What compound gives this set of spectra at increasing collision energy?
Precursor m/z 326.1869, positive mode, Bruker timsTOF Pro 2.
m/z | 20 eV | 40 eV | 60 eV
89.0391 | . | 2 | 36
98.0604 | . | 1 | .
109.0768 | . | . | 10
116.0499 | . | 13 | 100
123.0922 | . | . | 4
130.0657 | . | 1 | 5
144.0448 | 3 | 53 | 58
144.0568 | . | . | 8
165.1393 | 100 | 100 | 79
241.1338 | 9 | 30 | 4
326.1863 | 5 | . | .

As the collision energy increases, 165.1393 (C10H17N2+) gives way to 116.0499 (C8H6N+) as the dominant ion.
Precursor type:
[M+H]+
For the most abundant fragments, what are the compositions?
241.1338 C15H17N2O+, 165.1393 C10H17N2+, 144.0448 C9H6NO+, 116.0499 C8H6N+, 89.0391 C7H5+
Which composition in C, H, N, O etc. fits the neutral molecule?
C19H23N3O2
Structure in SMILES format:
N#CCc1ccc(C(=O)N2CCCCC2CN2CCCC2=O)cc1
What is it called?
2-(4-{2-[(2-oxopyrrolidin-1-yl)methyl]piperidine-1-carbonyl}phenyl)acetonitrile
